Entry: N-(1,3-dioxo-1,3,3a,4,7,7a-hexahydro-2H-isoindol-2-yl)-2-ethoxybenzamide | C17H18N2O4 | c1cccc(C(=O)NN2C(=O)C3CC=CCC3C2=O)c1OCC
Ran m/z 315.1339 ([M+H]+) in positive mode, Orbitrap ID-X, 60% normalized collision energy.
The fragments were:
# TALL [> 30 %]
121.0644 [C8H9O+] / 121.0280 [C7H5O2+]
# MEDIUM [5–30 %]
149.0593 [C9H9O2+] / 131.0487 [C9H7O+] / 103.0538 [C8H7+] / 93.0695 [C7H9+] / 91.0538 [C7H7+] / 65.0382 [C5H5+] / 55.0176 [C3H3O+]
# SHORT [≤ 5 %]
111.0437 [C6H7O2+] / 95.0487 [C6H7O+] / 93.0331 [C6H5O+]
